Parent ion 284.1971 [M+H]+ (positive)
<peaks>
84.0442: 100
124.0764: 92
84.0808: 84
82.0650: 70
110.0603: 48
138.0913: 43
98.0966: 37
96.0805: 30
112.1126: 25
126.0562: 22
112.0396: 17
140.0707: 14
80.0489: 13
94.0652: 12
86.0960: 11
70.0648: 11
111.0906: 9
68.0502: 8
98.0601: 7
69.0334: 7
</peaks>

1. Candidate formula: C14H25N3O3
2. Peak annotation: 124.0764 C7H10NO+, 84.0808 C5H10N+, 84.0442 C4H6NO+
3. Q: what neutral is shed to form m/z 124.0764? C7H16N2O2
4. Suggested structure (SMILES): C1CN(CC(C)(C)O)CCCN1C(=O)C1CNC(=O)C1
5. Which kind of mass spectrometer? Bruker timsTOF Pro 2
6. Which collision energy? 60 eV
7. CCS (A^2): 158.9
